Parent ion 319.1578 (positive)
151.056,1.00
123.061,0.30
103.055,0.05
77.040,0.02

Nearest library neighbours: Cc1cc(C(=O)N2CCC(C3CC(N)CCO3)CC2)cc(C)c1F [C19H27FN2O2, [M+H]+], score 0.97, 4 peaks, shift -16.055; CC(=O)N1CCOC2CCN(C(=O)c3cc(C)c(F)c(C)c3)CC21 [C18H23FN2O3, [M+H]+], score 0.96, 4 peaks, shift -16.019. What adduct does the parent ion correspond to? [M+H]+. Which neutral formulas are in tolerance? C8H21ClF2N8O (+3.2 ppm), C16H19FN4O2 (+4.1 ppm), C16H27FOS2 (+5.6 ppm), C11H17F3N8 (-7.2 ppm), C14H27N2O2PS (-8.1 ppm); 36 CHNOPSFCl formulas within 10 ppm. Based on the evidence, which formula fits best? C16H19FN4O2. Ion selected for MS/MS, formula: C16H20FN4O2+. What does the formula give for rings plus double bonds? 9. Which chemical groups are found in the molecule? amide; benzene ring; piperidine; aryl fluoride. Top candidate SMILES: Cc1cc(C(=O)N2CCCC(c3nnc(N)o3)C2)cc(C)c1F. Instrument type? Bruker timsTOF Pro 2. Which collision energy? 40 eV.
